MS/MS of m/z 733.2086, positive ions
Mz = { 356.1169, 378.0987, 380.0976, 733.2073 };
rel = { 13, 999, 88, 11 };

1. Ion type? [2M+Na]+
2. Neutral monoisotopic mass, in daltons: 355.1090
3. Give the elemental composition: C16H21NO6S
4. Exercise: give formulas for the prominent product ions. 378.0987 C16H21NNaO6S+
5. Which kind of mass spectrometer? Bruker timsTOF Pro 2
6. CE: 20/40/60 eV combined
7. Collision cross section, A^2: 275.8
